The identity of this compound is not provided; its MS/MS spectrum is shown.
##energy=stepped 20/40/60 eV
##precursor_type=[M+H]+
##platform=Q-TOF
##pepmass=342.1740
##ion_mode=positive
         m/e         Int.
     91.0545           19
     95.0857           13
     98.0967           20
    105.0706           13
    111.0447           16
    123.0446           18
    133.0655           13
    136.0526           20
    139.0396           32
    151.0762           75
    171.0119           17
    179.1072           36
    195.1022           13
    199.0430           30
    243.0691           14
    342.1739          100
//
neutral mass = 341.1661
precursor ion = C17H28NO4S+
fragments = 199.0430 C9H11O3S+; 179.1072 C11H15O2+; 151.0762 C9H11O2+
formula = C17H27NO4S
rdbe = 5
groups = sulfonamide, benzene ring, piperidine
smiles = CCOc1cc(S(=O)(=O)N2CCC(C)CC2)c(OCC)cc1C
